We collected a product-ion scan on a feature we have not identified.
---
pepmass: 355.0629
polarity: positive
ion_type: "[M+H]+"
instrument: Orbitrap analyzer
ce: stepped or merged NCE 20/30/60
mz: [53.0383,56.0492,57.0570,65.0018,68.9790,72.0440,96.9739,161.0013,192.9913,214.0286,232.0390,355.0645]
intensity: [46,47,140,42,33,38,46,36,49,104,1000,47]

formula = C14H15ClN4O3S
smiles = Cc1ccc(Cl)cc1NC(=O)c1cc2n(n1)CCN(C)S2(=O)=O
